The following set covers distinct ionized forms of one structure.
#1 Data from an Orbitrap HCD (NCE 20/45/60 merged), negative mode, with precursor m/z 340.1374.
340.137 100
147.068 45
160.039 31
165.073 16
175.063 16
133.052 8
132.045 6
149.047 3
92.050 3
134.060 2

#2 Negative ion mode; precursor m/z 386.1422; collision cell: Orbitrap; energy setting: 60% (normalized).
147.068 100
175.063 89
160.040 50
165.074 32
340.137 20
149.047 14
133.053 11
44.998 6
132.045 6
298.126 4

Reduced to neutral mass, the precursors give 341.1447 from 340.1374 as [M-H]-, 341.1440 from 386.1422 as [M+HCOO]-.
{"formula": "C20H23NO2S", "fragments": "from the [M-H]- precursor, 175.063 C10H9NO2-, 165.073 C10H13S-, 160.039 C9H6NO2-, 147.068 C9H9NO-, 133.052 C8H7NO-", "smiles": "CC(=O)Nc1ccc(C(=O)CSc2ccc(C(C)(C)C)cc2)cc1"}
